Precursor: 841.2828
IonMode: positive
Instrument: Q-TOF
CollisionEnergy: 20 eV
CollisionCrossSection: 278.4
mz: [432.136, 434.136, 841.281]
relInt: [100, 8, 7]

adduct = [2M+Na]+
formula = C22H23N3O3S
precursor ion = C44H46N6NaO6S2+
